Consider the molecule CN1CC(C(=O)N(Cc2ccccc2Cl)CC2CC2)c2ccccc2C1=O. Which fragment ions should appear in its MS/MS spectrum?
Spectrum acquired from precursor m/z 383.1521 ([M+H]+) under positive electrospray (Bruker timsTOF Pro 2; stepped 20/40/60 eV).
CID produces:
125.0158 ... 0.170 C7H6Cl+, 174.0561 ... 0.025 C10H8NO2+, 179.0638 ... 0.023 C11H12Cl+, 215.0953 ... 0.034, 286.0632 ... 0.182 C16H13ClNO2+, 329.1052 ... 0.102 C18H18ClN2O2+, 340.1101 ... 1.000 C20H19ClNO2+, 383.1548 ... 0.062 C22H24ClN2O2+
